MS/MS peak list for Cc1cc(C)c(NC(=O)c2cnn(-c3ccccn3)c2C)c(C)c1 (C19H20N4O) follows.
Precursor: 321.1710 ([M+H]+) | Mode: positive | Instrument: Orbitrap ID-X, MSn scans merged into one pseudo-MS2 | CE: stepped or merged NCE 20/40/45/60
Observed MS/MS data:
big peaks: m/z 78.034 [C5H4N+] / 96.044 / 186.066 [C10H8N3O+]
mid-size peaks: m/z 51.023 / 117.057 [C8H7N+] / 145.040 / 160.087 [C9H10N3+] / 321.171 [C19H21N4O+]
